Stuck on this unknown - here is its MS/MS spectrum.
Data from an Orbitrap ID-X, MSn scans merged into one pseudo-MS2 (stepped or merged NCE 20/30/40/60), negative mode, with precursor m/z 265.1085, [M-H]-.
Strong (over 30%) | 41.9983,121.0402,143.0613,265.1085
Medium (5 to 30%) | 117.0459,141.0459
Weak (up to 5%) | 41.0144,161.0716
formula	C15H14N4O
smiles	CC(NC(=O)c1cccnc1)c1nc2ccccc2[nH]1
name	N-[1-(1H-benzimidazol-2-yl)ethyl]pyridine-3-carboxamide
